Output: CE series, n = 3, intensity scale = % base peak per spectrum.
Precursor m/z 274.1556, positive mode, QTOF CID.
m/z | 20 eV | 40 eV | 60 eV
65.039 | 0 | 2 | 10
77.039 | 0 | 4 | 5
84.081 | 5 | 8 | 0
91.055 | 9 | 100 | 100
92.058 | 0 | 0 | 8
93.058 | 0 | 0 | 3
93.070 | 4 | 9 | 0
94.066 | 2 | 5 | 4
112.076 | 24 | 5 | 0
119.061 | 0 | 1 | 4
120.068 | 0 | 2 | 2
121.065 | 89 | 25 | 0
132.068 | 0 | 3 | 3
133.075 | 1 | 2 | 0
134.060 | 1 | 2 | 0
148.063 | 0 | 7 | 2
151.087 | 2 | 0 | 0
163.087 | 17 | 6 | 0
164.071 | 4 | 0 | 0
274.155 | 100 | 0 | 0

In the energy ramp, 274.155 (C15H20N3O2+) starts as the base peak and 91.055 (C7H7+) ends as it.
Precursor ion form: [M+H]+. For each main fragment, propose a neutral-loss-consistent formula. 163.087 C9H11N2O+; 121.065 C8H9O+; 91.055 C7H7+; 65.039 C5H5+. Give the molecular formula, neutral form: C15H19N3O2. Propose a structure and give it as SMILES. COc1ccccc1Cc1noc(C2CCNCC2)n1.
